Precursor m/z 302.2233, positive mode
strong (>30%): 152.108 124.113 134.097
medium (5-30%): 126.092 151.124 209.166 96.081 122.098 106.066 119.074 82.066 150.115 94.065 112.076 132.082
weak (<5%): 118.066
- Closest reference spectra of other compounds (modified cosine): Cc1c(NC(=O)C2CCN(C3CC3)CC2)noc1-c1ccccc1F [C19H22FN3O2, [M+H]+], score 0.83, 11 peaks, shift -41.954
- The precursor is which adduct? [M+H]+
- Which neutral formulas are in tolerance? C18H27N3O (+2.0 ppm), C8H25F2N9O (+3.4 ppm), C16H32NO2P (-3.5 ppm), C13H27F4N3 (+6.4 ppm), C15H31N3OS (-9.2 ppm); 8 CHNOPSFCl formulas within 10 ppm
- Formula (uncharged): C18H27N3O
- What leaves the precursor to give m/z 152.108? C9H14N2
- Give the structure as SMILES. CC(CNc1ccccc1)NC(=O)C1CCN(C2CC2)CC1
- Instrument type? Bruker timsTOF Pro 2
- Which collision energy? 40 eV
- Collision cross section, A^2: 171.3
